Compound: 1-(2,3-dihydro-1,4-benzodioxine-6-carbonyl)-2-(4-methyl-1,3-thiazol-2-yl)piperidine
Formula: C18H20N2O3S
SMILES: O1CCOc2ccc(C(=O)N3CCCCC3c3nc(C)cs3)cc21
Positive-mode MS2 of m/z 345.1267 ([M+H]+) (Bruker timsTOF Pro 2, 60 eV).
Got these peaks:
intense: m/z 107.013	135.045	163.040
moderate: m/z 77.039	79.055
faint: m/z 79.019
CCS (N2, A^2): 180.1
